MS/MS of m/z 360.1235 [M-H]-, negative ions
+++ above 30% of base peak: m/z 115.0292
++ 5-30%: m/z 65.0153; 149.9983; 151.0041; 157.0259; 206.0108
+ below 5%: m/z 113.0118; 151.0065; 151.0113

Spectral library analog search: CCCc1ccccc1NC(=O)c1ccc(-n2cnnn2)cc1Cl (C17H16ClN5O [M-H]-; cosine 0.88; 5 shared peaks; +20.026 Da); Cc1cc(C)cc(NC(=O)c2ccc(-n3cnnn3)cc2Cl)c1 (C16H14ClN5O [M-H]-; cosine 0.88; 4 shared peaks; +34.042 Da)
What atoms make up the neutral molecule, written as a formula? C17H20ClN5O2
Best-matching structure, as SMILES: O=C(NCC1CCC2(CCCC2)O1)c1ccc(-n2cnnn2)cc1Cl
Which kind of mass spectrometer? Bruker timsTOF Pro 2
CE: 60 eV
CCS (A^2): 192.8
